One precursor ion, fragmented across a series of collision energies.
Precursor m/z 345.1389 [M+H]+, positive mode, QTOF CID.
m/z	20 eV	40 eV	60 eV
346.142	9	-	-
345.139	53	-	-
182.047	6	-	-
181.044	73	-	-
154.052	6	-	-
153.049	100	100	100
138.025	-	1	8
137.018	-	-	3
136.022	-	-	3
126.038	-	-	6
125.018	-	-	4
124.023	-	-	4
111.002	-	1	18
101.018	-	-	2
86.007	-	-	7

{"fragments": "181.044 C8H9N2OS+, 153.049 C7H9N2S+, 111.002 C4H3N2S+", "formula": "C17H20N4O2S", "smiles": "n1ccsc1N1CCCC1C(=O)Nc1ccc2c(c1)N(C)CCO2"}
